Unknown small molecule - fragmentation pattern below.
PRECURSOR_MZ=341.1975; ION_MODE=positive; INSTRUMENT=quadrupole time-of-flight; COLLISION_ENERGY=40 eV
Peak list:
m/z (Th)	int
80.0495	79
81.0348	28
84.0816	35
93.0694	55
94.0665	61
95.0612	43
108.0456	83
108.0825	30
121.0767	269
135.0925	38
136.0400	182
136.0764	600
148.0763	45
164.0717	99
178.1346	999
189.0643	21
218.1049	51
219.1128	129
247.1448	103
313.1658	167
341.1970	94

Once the [M+H]+ adduct is accounted for, M = 341.1975 - 1.0073 = 340.1902 Da.
38 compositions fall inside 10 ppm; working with C19H24N4O2 (+0.9 ppm; RDBE 10).
Identify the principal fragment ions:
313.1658 C17H21N4O2+, loss of ethylene (C2H4)
247.1448 C14H19N2O2+, loss of C5H6N2
219.1128 C12H15N2O2+, loss of C7H10N2
178.1346 C10H16N3+, loss of C9H9NO2
136.0764 C8H10NO+, loss of C11H15N3O
136.0400 C7H6NO2+, loss of C12H19N3
121.0767 C7H9N2+, loss of C12H16N2O2
Answer: 2-(6-ethoxypyridin-2-yl)-1-[3-methyl-4-(pyridin-4-yl)piperazin-1-yl]ethan-1-one; C19H24N4O2; CCOc1cccc(CC(=O)N2CCN(c3ccncc3)C(C)C2)n1
